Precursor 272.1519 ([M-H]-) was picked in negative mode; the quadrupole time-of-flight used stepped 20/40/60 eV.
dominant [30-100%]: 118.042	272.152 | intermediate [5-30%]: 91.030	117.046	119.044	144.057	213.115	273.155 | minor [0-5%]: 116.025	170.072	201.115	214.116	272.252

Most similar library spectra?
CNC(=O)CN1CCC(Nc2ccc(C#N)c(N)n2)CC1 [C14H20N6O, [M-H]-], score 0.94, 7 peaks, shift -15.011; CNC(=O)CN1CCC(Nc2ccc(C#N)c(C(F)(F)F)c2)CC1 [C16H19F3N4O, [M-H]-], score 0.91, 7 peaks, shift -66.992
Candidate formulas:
C14H19N5O (+0.8 ppm), C12H24N3O2P (-5.3 ppm), C13H23NO5 (+5.7 ppm), C8H21F2N5O3 (-7.6 ppm); 9 CHNOPSFCl formulas within 10 ppm
Formula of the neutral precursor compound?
C14H19N5O
Annotated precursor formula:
C14H18N5O-
Peak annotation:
213.115 C12H13N4-, 118.042 C6H4N3-, 91.030 C5H3N2-
Fragment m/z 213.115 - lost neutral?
C2H5NO
Functional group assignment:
amide, tertiary amine, nitrile, pyridine, piperidine
Enter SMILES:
CNC(=O)CN1CCC(Nc2ccc(C#N)cn2)CC1
